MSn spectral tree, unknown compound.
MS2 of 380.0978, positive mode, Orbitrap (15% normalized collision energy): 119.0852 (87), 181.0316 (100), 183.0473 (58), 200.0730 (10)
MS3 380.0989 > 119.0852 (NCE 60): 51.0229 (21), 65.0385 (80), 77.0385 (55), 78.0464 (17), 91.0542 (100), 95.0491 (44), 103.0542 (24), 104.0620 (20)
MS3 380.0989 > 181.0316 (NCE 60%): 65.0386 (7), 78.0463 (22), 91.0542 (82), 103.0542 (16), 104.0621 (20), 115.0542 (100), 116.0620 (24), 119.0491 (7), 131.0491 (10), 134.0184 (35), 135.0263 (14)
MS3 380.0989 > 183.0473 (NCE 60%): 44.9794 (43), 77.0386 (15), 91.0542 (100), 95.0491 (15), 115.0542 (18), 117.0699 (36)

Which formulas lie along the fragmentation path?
C18H22NO4S2+ -(C9H11NO4S2)-> C9H11+
C18H22NO4S2+ -(C9H13NO2S)-> C9H9O2S+
C18H22NO4S2+ -(C9H11NO2S)-> C9H11O2S+
Question: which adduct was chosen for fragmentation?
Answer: [M+H]+
Question: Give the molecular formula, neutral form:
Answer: C18H21NO4S2
Question: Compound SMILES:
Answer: Cc1ccc(CCS(=O)(=O)NC2CS(=O)(=O)Cc3ccccc32)cc1
